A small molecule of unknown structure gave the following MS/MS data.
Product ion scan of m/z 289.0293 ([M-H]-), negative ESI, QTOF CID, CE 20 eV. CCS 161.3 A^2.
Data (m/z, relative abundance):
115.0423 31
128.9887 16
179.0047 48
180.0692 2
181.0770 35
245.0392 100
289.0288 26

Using [M-H]-, the arithmetic 289.0293 + 1.0073 gives 290.0366 Da for M.
10 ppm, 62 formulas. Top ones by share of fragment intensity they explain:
C12H8FN4O2P -1.1 ppm, 77%
C6H16ClN4O3PS -1.2 ppm, 87%
C13H10N2O4S +1.5 ppm, 100%
C7H16Cl2N4O2S -1.8 ppm, 87%
C10H11FN2O5S -2.4 ppm, 84%
For C13H10N2O4S, m/z 115.0423 corresponds to C8H5N-; C7H16Cl2N4O2S offers no such fragment.
Formula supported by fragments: C13H10N2O4S, +1.5 ppm, RDBE 10.
MS2 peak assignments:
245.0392 C12H9N2O2S-, loss of carbon dioxide (CO2)
179.0047 C8H5NO2S-, loss of C5H4NO2
128.9887 C4H3NO2S-, loss of C9H6NO2
115.0423 C8H5N-, loss of C5H4NO4S
Taken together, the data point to 4-[(3-ethynylphenyl)sulfamoyl]-1H-pyrrole-2-carboxylic acid (C13H10N2O4S; O=C(O)c1cc(S(=O)(=O)Nc2cccc(C#C)c2)c[nH]1).
